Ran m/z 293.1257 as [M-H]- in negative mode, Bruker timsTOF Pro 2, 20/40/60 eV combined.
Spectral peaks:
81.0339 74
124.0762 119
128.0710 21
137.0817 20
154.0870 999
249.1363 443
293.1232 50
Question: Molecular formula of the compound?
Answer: C13H18N4O4
Question: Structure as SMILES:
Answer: Cc1nnc2n1CC(C(=O)O)N(C(=O)C1CC(C)CO1)C2
